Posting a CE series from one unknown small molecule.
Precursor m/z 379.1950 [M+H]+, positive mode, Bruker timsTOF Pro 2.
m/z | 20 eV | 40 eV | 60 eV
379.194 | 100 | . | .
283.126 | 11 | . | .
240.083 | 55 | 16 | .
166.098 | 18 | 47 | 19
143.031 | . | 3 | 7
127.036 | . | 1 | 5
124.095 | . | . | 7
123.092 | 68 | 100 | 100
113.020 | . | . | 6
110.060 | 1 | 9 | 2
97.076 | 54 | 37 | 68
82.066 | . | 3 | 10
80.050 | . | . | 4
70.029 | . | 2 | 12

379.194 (C19H25F2N4O2+) dominates at low energy and 123.092 (C7H11N2+) at high energy.
Key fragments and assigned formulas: 283.126 C14H17F2N2O2+; 240.083 C12H12F2NO2+; 166.098 C8H12N3O+; 123.092 C7H11N2+; 97.076 C5H9N2+; 82.066 C5H8N+; 70.029 C3H4NO+. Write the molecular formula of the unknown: C19H24F2N4O2. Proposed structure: Cc1nn(C)cc1C(C)NC(=O)N1CCC(Oc2ccc(F)cc2F)CC1.
